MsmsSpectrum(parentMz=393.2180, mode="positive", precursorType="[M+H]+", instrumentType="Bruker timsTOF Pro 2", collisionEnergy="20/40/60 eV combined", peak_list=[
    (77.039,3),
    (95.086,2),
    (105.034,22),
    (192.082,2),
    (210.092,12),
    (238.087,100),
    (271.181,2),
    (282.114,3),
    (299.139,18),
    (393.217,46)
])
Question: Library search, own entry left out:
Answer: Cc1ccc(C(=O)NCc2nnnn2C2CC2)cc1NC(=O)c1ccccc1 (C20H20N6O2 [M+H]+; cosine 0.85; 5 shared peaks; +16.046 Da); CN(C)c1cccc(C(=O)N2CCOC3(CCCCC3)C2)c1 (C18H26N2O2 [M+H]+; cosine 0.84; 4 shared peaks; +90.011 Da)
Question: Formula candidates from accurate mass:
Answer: C24H28N2O3 (+1.9 ppm), C18H30F2N2O5 (-4.0 ppm), C18H29N6O2P (+4.5 ppm), C19H28F4N2O2 (+5.2 ppm), C20H34ClFO4 (-5.7 ppm); 64 CHNOPSFCl formulas within 10 ppm
Question: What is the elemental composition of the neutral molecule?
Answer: C24H28N2O3
Question: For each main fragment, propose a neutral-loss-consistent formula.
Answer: 299.139 C17H19N2O3+, 238.087 C15H12NO2+, 210.092 C14H12NO+, 105.034 C7H5O+, 77.039 C6H5+
Question: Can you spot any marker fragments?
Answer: 105.034 = benzoyl; 77.039 = phenyl
Question: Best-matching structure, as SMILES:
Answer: Cc1ccc(C(=O)N2CCOC3(CCCCC3)C2)cc1NC(=O)c1ccccc1
